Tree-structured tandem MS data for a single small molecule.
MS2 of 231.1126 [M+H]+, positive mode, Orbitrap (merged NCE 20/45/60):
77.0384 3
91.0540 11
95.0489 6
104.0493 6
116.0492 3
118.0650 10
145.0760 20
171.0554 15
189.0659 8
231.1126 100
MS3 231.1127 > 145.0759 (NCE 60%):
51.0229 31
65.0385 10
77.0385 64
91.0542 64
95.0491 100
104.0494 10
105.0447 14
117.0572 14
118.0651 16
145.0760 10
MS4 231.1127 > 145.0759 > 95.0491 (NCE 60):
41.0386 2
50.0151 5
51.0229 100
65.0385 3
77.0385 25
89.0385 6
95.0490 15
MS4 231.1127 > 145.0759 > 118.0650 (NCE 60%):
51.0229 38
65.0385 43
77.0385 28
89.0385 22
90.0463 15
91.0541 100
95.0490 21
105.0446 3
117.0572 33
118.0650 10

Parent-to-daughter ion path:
C13H15N2O2+ -(C4H6O2)-> C9H9N2+ -(CHN)-> C8H8N+
Based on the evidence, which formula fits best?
C13H14N2O2
Putative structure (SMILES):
c1(C(=O)O)cnn(-c2ccccc2)c1C(C)C
